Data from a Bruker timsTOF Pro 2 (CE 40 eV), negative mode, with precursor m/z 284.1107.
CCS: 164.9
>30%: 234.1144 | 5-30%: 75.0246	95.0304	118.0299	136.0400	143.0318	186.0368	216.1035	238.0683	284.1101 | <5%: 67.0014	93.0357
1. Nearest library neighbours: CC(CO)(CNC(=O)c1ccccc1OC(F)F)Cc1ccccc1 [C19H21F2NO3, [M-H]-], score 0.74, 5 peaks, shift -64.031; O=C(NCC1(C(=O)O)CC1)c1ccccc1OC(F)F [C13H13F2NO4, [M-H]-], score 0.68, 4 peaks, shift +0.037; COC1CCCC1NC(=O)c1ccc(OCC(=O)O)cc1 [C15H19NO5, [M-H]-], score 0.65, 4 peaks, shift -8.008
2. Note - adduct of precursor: [M-H]-
3. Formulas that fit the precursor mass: C14H17F2NO3 (+1.1 ppm), C9H20FN3O4S (+7.4 ppm), C12H16F5NO (+9.7 ppm); 25 CHNOPSFCl formulas within 10 ppm
4. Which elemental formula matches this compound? C14H17F2NO3
5. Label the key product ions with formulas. 234.1144 C13H16NO3-, 186.0368 C8H6F2NO2-, 143.0318 C7H5F2O-, 136.0400 C7H6NO2-, 95.0304 C6H4F-
6. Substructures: amide; benzene ring
7. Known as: 3-(difluoromethoxy)-N-(2,3-dimethyloxolan-3-yl)benzamide
8. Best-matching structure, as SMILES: CC1OCCC1(C)NC(=O)c1cccc(OC(F)F)c1
